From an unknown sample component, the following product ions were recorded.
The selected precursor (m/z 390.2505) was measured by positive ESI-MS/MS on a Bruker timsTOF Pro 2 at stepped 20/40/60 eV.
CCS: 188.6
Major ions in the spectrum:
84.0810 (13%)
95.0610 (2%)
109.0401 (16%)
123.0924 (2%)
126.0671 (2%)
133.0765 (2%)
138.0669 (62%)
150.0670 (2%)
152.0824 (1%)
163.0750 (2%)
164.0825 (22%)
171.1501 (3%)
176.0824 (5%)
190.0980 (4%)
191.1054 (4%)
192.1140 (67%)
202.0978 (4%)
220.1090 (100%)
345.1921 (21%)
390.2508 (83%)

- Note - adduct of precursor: [M+H]+
- Top-ranked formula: C20H31N5O3
- Putative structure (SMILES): CCNC(=O)CC1CCCCN1C(=O)C1CCN(c2nccc(OC)n2)CC1
